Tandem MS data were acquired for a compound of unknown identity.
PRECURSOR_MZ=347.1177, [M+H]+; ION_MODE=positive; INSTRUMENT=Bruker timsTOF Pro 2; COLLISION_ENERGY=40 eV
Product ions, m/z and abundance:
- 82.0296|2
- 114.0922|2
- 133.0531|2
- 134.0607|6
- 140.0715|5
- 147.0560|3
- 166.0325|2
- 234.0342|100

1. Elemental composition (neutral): C16H18N4O3S
2. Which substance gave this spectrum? N-[5-(4-methoxyphenyl)-1,3,4-thiadiazol-2-yl]-8-oxa-3-azabicyclo[3.2.1]octane-3-carboxamide
3. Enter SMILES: c1(-c2nnc(NC(=O)N3CC4CCC(C3)O4)s2)ccc(OC)cc1
